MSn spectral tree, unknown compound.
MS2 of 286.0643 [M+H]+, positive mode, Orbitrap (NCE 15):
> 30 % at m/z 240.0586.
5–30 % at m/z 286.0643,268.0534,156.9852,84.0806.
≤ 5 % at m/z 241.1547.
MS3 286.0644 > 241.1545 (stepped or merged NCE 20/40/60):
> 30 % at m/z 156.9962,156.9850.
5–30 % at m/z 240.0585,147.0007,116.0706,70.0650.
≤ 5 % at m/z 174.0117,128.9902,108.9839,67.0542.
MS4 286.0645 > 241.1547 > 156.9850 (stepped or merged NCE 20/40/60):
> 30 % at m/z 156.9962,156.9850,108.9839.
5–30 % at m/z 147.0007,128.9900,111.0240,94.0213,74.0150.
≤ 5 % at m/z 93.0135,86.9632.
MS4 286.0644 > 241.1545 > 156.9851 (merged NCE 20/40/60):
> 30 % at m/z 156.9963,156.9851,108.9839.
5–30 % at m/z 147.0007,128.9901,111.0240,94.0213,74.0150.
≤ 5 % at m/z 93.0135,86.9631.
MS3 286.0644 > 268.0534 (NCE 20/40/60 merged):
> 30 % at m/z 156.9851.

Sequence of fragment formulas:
C13H14ClFNO3+ -(H2O)-> C13H12ClFNO2+
Q: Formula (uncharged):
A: C13H13ClFNO3
Q: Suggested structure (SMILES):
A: O=C(NC1(C(=O)O)CCCC1)c1cccc(F)c1Cl
